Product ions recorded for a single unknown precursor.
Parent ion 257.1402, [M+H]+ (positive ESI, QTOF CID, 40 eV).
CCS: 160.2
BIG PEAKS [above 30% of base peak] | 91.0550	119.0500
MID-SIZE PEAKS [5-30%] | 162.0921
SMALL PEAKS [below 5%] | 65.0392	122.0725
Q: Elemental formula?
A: C14H16N4O
Q: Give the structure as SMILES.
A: Cc1ccccc1C(=O)NCCNc1cnccn1
